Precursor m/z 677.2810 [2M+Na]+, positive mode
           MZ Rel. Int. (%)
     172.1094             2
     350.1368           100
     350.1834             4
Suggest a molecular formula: C19H21NO4. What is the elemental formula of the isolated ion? C38H42N2NaO8+. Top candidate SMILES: O=C(O)C1(c2ccccc2)CCN(C(=O)c2cc(C)c(C)o2)CC1. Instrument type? Bruker timsTOF Pro 2. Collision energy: 40 eV. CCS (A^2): 291.9.
